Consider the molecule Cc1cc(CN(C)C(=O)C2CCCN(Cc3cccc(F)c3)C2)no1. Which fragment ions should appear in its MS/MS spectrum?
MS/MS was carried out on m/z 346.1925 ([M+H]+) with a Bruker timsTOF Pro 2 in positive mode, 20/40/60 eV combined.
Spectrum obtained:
(83.0295,5.0%), (109.0457,100.0%), (152.0879,6.4%), (192.1192,34.3%), (220.1138,29.3%), (346.1936,63.8%)
Ion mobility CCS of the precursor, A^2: 181.9
